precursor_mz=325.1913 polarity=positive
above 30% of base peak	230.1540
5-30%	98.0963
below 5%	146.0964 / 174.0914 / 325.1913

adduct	[M+H]+
formula	C20H24N2O2
fragments	230.1540 C15H20NO+, 174.0914 C11H12NO+, 98.0963 C6H12N+
smiles	Cc1cccc(CC(=O)N2CCCC(COc3ccncc3)C2)c1
instrument	Orbitrap ID-X
collision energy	NCE 20%
